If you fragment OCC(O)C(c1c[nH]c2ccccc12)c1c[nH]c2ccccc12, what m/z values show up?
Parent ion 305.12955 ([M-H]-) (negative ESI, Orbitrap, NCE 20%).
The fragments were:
116.05042|146;243.09109|33;245.10730|278;305.12781|999
